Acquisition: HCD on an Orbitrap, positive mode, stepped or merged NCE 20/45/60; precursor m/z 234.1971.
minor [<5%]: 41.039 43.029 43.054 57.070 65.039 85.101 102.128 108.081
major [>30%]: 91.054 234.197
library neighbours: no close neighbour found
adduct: [M+H]+
neutral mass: 233.1892
formula: C14H23N3
smiles: CCCCCCNC(N)=NCc1ccccc1
name: 1-Benzyl-3-hexylguanidine
